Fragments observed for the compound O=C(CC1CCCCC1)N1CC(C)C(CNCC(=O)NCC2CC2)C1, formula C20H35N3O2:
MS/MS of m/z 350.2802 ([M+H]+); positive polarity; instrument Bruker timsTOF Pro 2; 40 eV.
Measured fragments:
```text
208.1701|100 C13H22NO+
226.1919|52 C12H24N3O+
84.0806|39 C5H10N+
127.1233|37 C7H15N2+
96.0808|37 C6H10N+
98.0964|36 C6H12N+
97.1012|19 C7H13+
110.0967|9 C7H12N+
251.2110|5 C15H27N2O+
172.1447|5 C8H18N3O+
129.1026|4 C6H13N2O+
141.1029|3 C7H13N2O+
69.0698|3 C5H9+
125.0965|3 C8H13O+
```
CCS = 197.0
